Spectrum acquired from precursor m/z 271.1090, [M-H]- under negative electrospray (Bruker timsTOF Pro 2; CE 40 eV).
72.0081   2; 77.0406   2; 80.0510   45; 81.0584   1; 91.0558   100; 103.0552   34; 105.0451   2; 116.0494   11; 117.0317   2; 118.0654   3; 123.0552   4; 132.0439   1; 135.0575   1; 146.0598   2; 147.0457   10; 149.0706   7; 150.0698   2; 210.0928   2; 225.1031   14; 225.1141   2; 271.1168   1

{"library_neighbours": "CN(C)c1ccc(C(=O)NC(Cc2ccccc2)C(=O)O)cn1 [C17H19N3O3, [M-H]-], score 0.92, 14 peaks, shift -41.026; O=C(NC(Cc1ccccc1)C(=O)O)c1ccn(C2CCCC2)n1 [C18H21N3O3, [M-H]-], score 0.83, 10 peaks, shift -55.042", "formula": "C15H16N2O3", "neutral_losses": "CH2O2 (formic acid (or H2O + CO)) to 225.1031", "smiles": "Cn1cccc1C(=O)NC(Cc1ccccc1)C(=O)O"}
